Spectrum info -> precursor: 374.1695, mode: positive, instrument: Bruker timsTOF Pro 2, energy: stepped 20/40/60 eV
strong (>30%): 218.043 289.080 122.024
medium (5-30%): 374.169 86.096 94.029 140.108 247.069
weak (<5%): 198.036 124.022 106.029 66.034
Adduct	[M+H]+
Formula	C17H22F3N3O3
Smiles	n1cccc(C(=O)NCCC(=O)N2CCCCC2)c1OC(C)C(F)(F)F
